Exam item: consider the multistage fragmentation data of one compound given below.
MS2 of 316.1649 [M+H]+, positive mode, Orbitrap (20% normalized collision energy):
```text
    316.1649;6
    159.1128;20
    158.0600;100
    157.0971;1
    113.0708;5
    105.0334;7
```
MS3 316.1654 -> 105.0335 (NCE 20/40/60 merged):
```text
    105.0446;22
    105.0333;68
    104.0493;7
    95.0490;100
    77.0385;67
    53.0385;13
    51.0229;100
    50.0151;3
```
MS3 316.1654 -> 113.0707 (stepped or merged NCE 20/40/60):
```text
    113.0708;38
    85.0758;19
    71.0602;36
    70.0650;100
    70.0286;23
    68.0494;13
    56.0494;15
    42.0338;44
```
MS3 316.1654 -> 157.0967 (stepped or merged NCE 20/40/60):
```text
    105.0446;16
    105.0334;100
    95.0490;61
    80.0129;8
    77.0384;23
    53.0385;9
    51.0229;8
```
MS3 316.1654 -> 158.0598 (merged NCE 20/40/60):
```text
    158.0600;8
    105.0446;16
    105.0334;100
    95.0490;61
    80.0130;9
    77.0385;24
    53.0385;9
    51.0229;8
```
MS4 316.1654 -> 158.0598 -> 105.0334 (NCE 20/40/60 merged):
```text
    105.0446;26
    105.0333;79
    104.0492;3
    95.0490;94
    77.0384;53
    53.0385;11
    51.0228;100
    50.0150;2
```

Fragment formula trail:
C17H22N3O3+ -(C12H13NO2)-> C5H9N2O+
C17H22N3O3+ -(C10H9NO)-> C7H13N2O2+
C17H22N3O3+ -(C7H14N2O2)-> C10H8NO+ -(C3H3N)-> C7H5O+
- Chemical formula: C17H21N3O3
- Annotation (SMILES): CCOC(=O)N1CCN(Cc2cnoc2-c2ccccc2)CC1
- Name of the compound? ETHYL 4-[(5-PHENYL-1,2-OXAZOL-4-YL)METHYL]PIPERAZINE-1-CARBOXYLATE
